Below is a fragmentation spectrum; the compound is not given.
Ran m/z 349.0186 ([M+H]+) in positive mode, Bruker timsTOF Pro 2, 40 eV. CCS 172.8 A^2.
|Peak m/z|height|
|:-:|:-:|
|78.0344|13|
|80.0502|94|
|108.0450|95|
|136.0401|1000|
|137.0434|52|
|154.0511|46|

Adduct [M+H]+ -> M = 349.0186 - 1.0073 = 348.0113 Da
Allowing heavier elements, C15H13BrN2O3 fits at +1.1 ppm (RDBE 10).
So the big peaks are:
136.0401 C7H6NO2+, loss of C8H8BrNO
108.0450 C6H6NO+, loss of C9H8BrNO2
80.0502 C5H6N+, loss of C10H8BrNO3
Identification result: 8-bromo-4-(2-cyclopropyl-1,3-oxazole-4-carbonyl)-3,4-dihydro-2H-1,4-benzoxazine (C15H13BrN2O3) with SMILES O=C(c1coc(C2CC2)n1)N1CCOc2c(Br)cccc21.
